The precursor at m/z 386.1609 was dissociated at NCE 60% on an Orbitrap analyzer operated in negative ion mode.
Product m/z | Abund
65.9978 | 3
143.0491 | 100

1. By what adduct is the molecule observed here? [M-H]-
2. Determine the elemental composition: C21H25NO6
3. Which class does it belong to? Organoheterocyclic compounds > Pyranodioxins
4. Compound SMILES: CC(=O)NC1C(Oc2cccc3ccccc23)OC2COC(C)(C)OC2C1O
5. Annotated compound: N-[8-hydroxy-2,2-dimethyl-6-(1-naphthyloxy)hexahydropyrano[3,2-d][1,3]dioxin-7-yl]acetamide
